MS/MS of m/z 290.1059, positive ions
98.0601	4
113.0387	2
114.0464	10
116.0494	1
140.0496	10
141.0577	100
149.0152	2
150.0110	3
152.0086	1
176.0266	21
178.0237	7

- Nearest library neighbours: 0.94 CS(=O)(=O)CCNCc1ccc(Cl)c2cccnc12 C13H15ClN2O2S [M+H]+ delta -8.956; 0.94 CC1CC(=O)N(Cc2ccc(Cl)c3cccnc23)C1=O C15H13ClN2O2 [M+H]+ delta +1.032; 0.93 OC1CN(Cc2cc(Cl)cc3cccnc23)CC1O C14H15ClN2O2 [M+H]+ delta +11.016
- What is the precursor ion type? [M+H]+
- Candidate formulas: C12H19NO5S (+0.8 ppm), C15H16ClN3O (+1.5 ppm), C9H20FNO6S (-3.2 ppm), C8H19NO10 (-7.9 ppm), C8H12F5N5O (+8.4 ppm); 36 CHNOPSFCl formulas within 10 ppm
- Elemental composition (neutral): C15H16ClN3O
- Key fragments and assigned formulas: 176.0266 C10H7ClN+, 141.0577 C10H7N+, 140.0496 C10H6N+
- Report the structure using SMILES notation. CN1CC(NCc2ccc(Cl)c3cccnc23)CC1=O
- Instrument: Bruker timsTOF Pro 2
- Collision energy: 60 eV
- CCS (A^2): 161.5
